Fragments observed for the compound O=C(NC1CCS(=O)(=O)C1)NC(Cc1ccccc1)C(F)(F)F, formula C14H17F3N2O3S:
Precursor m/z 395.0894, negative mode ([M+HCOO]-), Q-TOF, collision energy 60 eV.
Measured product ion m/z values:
128.051, 100
168.063, 98
116.052, 16
101.040, 13
117.001, 8
76.001, 8
78.986, 8
91.057, 4
116.058, 4
118.065, 3
CCS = 179.8
